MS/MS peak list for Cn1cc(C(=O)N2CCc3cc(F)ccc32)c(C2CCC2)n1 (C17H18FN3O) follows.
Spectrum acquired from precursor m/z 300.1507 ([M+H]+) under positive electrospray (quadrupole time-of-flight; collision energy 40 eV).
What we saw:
major (>30%): m/z 135.0560, 135.0926, 163.0874
moderate (5-30%): m/z 94.0656, 108.0814, 121.0765, 123.0562, 133.0768, 146.0410
minor (<5%): m/z 95.0605, 109.0421, 118.0657, 120.0689, 122.0611, 137.0690, 145.0769
Ion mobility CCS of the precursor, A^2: 170.7
